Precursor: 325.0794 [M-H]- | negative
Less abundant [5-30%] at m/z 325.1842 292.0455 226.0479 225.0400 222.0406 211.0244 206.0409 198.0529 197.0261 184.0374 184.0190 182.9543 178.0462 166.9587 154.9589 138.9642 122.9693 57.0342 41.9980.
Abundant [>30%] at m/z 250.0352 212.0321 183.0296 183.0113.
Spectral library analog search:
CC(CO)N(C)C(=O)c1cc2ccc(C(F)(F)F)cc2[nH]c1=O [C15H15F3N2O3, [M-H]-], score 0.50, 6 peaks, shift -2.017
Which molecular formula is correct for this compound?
C15H13F3N2O3
Exercise: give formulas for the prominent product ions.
292.0455 C14H7F3N2O2-; 198.0529 C10H7F3N-; 183.0296 C9H4F3N-
Structure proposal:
CC1(O)CN(C(=O)c2cc3ccc(C(F)(F)F)cc3[nH]c2=O)C1
MS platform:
Orbitrap ID-X
Collision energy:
NCE 60
